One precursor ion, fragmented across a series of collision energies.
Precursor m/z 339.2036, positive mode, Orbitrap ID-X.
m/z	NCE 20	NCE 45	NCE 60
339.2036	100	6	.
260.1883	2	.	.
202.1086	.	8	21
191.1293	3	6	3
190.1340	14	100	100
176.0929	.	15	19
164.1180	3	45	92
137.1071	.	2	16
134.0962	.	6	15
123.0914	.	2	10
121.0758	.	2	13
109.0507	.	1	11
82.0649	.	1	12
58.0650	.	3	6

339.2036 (C17H23N8+) dominates at low energy and 190.1340 (C11H16N3+) at high energy.
- Ion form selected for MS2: [M+H]+
- Exercise: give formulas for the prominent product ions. 202.1086 C10H12N5+; 190.1340 C11H16N3+; 176.0929 C8H10N5+; 164.1180 C9H14N3+; 123.0914 C7H11N2+; 121.0758 C7H9N2+
- Molecular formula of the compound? C17H22N8
- Assigned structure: C1CN(c2cc(C)nc3ncnn23)CCN1c1nc(C)nc(C)c1C
